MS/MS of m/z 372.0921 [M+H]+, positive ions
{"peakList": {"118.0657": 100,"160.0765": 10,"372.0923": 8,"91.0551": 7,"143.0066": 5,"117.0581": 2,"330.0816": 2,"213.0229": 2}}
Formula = C19H15ClFN3O2
Fragments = 143.0066 C7H5ClF+, 118.0657 C8H8N+
Rdbe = 13
Smiles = Fc1ccc(Cc2noc(C3Cc4ccccc4N3C(C)=O)n2)c(Cl)c1
Name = 1-[(2S)-2-{3-[(2-chloro-4-fluorophenyl)methyl]-1,2,4-oxadiazol-5-yl}-2,3-dihydro-1H-indol-1-yl]ethan-1-one
Instrument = Bruker timsTOF Pro 2
Collision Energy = 20/40/60 eV combined
Ccs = 178.7
